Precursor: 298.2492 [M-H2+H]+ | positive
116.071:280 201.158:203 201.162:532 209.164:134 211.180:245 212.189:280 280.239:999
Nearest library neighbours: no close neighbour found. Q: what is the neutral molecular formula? C16H33N3O2. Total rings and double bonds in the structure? 2. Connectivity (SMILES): CC(C)C(CNC(=O)N(C)C(C)CO)N1CCCCCC1. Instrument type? Bruker timsTOF Pro 2. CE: 20 eV. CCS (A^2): 171.6.
